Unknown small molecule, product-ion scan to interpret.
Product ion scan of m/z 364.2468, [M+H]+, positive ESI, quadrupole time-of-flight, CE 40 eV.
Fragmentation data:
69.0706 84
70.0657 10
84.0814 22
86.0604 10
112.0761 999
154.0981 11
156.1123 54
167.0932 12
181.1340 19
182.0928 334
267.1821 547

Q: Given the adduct [M+H]+, what is the neutral mass? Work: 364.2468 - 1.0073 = 363.2395 Da.
We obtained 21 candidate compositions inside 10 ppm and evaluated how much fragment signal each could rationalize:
C19H32F3NO2 +2.8 ppm, 97%
C19H35F2NOS -3.4 ppm, 95%
C17H29N7O2 +3.4 ppm, 100%
C21H33NO4 -4.0 ppm, 97%
C17H37N3OS2 +4.7 ppm, 99%
Highest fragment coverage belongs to C17H29N7O2, which deviates by +3.4 ppm and has RDBE 7.
Explaining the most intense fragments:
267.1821 C13H23N4O2+, loss of C4H7N3
182.0928 C8H12N3O2+, loss of C9H18N4
156.1123 C7H14N3O+, loss of C10H16N4O
112.0761 C6H10NO+, loss of C11H20N6O
69.0706 C5H9+, loss of C12H21N7O2
Substructure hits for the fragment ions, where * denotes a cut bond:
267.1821 *CCNC(=O)N1CCN(C(=O)N2CCCCC2)CC1
182.0928 *CCNC(=O)N1CCN(C(*)=O)CC1
156.1123 *CCNC(=O)N1CCN(*)CC1
112.0761 *C(=O)N1CCCCC1
So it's O=C(NCCn1cnnc1CC)N1CCN(C(=O)N2CCCCC2)CC1, which fits C17H29N7O2.
